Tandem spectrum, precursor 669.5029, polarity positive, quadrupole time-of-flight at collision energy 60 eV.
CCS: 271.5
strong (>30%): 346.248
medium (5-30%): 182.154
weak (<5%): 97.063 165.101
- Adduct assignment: [2M+Na]+
- So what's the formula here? C18H33N3O2
- Interpreted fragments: 346.248 C18H33N3NaO2+, 182.154 C11H20NO+
- Connectivity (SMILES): CCN(CC(=O)NCC1(N2CCCCC2)CCOCC1)C1CC1
- Compound: 2-[cyclopropyl(ethyl)amino]-N-{[4-(piperidin-1-yl)oxan-4-yl]methyl}acetamide
